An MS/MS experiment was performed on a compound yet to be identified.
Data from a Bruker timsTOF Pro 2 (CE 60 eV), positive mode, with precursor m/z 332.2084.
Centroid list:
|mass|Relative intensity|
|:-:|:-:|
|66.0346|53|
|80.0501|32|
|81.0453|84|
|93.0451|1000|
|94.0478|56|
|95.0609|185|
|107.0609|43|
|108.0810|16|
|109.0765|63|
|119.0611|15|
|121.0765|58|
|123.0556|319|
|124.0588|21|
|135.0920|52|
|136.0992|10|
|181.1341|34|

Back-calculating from [M+H]+, 332.2084 - 1.0073 yields a neutral mass of 331.2011 Da.
16 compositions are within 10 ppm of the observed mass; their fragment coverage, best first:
C15H30N3O3P -4.1 ppm, 95%
C17H25N5O2 +0.9 ppm, 93%
C14H26FN5O3 -2.5 ppm, 92%
Candidate C17H25N5O2 preferred (+0.9 ppm, RDBE 8); candidates such as C15H30N3O3P achieve the same coverage only with more heteroatom kinds.
Product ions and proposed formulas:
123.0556 C6H7N2O+, loss of C11H19N3O
121.0765 C7H9N2+, loss of C10H17N3O2
109.0765 C6H9N2+, loss of C11H17N3O2
95.0609 C5H7N2+, loss of C12H19N3O2
93.0451 C5H5N2+, loss of C12H21N3O2
81.0453 C4H5N2+, loss of C13H21N3O2
66.0346 C4H4N+, loss of C13H22N4O2
Product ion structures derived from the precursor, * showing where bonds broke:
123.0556 *Cc1nccnc1OC
109.0765 *C(*)c1ccnn1CC
95.0609 *c1ccnn1CC
93.0451 *c1ccnn1CC
Conclusion: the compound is C(NCC1CCCOC1c1ccnn1CC)c1nccnc1OC, formula C17H25N5O2.
